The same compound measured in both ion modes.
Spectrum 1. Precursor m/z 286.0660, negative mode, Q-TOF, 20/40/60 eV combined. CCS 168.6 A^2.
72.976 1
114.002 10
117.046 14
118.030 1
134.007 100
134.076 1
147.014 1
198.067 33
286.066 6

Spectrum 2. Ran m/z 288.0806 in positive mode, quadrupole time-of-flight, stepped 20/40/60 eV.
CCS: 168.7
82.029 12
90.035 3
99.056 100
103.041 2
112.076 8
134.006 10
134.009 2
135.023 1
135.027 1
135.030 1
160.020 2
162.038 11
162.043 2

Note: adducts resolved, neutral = 287.0733 from 286.0660 as [M-H]-; 287.0733 from 288.0806 as [M+H]+.
1. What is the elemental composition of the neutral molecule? C14H13N3O2S
2. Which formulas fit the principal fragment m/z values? from the [M+H]+ precursor, 162.038 C9H8NS+, 134.006 C7H4NS+, 99.056 C4H7N2O+, 82.029 C4H4NO+
3. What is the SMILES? Cc1cc(NC(=O)C(C)Sc2ccc(C#N)cc2)on1
